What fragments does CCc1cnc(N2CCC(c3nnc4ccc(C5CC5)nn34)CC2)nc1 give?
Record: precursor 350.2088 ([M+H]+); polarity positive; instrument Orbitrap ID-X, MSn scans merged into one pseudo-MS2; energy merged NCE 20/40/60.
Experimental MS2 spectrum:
188.1181	100
350.2078	68
173.0947	43
108.0555	21
162.1024	18
136.0867	18
187.0978	11
215.0927	9
147.0789	9
158.0711	8
125.0708	8
65.0385	8
80.0493	7
172.0868	7
81.0446	6
186.1025	5
